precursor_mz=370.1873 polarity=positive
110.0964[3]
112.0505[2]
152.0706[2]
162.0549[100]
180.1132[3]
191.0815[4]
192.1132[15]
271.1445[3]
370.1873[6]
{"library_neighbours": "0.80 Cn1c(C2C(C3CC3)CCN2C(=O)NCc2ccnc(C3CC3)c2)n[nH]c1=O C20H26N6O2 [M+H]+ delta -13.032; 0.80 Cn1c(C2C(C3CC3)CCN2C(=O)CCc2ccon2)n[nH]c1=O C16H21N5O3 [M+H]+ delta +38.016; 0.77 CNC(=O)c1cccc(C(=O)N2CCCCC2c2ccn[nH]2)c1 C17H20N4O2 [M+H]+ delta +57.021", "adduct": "[M+H]+", "formula": "C19H23N5O3", "fragments": "192.1132 C10H14N3O+, 191.0815 C10H11N2O2+, 162.0549 C9H8NO2+", "smiles": "Cn1c(C2C(C3CC3)CCN2C(=O)c2cnc3c(c2)CCOC3)n[nH]c1=O", "instrument": "Orbitrap ID-X", "collision_energy": "NCE 30%"}
